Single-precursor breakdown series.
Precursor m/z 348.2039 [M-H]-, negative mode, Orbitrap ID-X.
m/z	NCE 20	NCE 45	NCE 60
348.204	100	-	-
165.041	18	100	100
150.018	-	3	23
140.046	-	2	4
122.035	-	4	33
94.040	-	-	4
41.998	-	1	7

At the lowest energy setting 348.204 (C17H26N5O3-) is the base peak; at the highest, 165.041 (C6H5N4O2-) is.
Formula	C17H27N5O3
Smiles	CC(C)CN(CC(C)C)C(=O)CCn1c(=O)c2[nH]cnc2n(C)c1=O
